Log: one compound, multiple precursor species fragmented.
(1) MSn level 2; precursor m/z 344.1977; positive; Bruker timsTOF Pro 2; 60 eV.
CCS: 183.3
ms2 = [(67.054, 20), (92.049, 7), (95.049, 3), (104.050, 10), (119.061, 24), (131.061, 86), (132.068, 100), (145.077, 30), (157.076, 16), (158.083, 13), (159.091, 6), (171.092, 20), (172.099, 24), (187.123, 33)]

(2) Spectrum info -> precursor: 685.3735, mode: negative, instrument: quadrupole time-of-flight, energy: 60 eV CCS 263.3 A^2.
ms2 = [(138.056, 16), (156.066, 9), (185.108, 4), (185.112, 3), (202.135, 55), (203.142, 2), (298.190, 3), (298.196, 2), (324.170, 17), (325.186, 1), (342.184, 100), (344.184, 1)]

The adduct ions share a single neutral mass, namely 343.1904 from 344.1977 as [M+H]+, 343.1904 from 685.3735 as [2M-H]-.
{"formula": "C19H25N3O3", "fragments": "from the [2M-H]- precursor, 342.184 C19H24N3O3-; 324.170 C19H22N3O2-; 202.135 C12H16N3-; 156.066 C7H10NO3-; 138.056 C7H8NO2-", "name": "rac-(1R,3S)-3-{[1-(1H-1,3-benzodiazol-2-yl)-2-methylbutyl]carbamoyl}cyclopentane-1-carboxylic acid", "smiles": "CCC(C)C(NC(=O)C1CCC(C(=O)O)C1)c1nc2ccccc2[nH]1"}
